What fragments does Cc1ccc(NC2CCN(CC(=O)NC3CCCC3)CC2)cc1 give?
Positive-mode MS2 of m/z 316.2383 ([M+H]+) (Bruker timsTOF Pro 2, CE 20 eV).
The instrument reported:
Mz=96.0814 int=212
Mz=98.0971 int=31
Mz=155.1194 int=28
Mz=160.1128 int=27
Mz=203.1550 int=57
Mz=209.1655 int=1000
Mz=316.2397 int=653
Collision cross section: 187.1
